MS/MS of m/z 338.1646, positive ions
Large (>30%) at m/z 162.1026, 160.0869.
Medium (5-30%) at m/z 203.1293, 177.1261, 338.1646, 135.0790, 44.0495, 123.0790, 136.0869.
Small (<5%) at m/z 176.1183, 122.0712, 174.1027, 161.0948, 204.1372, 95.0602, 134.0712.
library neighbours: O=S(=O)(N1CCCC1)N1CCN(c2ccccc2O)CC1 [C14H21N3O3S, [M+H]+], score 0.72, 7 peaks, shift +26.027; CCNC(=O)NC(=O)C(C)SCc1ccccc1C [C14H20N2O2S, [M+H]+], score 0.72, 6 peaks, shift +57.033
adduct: [M+H]+
candidate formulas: C15H29ClNO3P (-0.1 ppm), C15H23N5O2S (+0.2 ppm), C14H25ClFN3O3 (+1.4 ppm), C10H24ClN9S (+2.8 ppm), C10H18F3N9O (-3.9 ppm); 18 CHNOPSFCl formulas within 5 ppm
formula: C15H23N5O2S
precursor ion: C15H24N5O2S+
fragments: 203.1293 C11H15N4+; 162.1026 C9H12N3+; 160.0869 C9H10N3+
groups: sulfonamide, pyrrolidine, pyrimidine
smiles: Cc1cc(N2CC3CN(S(=O)(=O)N4CCCC4)CC3C2)ncn1
instrument: Orbitrap ID-X
collision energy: NCE 60%
